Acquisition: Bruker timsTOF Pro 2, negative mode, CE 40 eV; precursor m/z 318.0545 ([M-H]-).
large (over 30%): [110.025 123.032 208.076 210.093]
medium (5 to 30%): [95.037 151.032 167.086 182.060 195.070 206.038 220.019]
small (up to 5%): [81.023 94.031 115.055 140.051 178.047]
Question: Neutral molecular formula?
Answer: C16H14ClNO4
Question: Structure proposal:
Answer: O=C(O)c1coc(C(=O)NCC2(c3ccccc3Cl)CC2)c1
Question: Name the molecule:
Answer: 5-({[1-(2-chlorophenyl)cyclopropyl]methyl}carbamoyl)furan-3-carboxylic acid
